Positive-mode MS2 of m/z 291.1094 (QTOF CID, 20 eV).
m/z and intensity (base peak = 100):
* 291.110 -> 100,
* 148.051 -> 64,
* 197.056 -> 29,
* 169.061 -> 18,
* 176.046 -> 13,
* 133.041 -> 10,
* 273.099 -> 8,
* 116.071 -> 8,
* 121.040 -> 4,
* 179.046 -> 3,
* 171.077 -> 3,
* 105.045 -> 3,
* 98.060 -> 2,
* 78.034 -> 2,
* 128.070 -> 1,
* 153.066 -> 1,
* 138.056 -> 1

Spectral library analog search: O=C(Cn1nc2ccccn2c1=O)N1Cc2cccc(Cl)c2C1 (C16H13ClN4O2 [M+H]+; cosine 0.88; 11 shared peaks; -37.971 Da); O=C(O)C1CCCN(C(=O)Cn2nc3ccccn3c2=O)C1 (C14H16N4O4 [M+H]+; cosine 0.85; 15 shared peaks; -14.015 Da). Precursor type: [M+H]+. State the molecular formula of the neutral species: C13H14N4O4. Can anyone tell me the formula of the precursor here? C13H15N4O4+. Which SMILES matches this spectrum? n1c2ccccn2c(=O)n1CC(=O)N1CCC(C(=O)O)C1.
